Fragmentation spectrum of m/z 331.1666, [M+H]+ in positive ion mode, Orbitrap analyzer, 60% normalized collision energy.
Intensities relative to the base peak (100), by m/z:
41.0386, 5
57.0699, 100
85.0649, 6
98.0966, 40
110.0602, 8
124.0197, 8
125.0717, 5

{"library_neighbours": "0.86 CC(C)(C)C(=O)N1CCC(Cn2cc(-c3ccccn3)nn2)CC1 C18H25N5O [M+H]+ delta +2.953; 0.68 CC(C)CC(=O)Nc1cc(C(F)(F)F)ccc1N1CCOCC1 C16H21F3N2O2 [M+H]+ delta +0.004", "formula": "C19H18N6", "fragments": "57.0699 C4H9+, 41.0386 C3H5+", "diagnostic_ions": "57.0699 = butyl cation", "smiles": "c1cnn2ccnc(N3CCC(c4ccc5cccnc5n4)CC3)c12"}
